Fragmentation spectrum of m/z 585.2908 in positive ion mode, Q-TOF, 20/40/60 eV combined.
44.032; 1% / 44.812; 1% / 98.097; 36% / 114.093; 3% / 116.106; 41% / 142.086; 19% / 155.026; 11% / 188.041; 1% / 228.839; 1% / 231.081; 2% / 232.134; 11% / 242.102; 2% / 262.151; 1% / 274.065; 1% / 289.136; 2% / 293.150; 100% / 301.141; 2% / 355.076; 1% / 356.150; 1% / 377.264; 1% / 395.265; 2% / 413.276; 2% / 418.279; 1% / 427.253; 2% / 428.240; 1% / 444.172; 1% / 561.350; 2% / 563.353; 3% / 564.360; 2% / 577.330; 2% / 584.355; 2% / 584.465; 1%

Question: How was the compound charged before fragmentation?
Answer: [2M+H]+
Question: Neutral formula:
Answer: C15H20N2O4
Question: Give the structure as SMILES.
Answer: CC1C(O)CCCN1C(=O)NCc1cccc(C(=O)O)c1
